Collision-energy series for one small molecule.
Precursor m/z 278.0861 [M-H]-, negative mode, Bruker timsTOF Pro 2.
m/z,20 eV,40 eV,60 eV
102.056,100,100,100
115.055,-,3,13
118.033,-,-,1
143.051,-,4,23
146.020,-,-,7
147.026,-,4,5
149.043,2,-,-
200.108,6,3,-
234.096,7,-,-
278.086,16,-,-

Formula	C14H17NO3S
Smiles	CC(C(=O)O)N(C)C(=O)C1SCCc2ccccc21
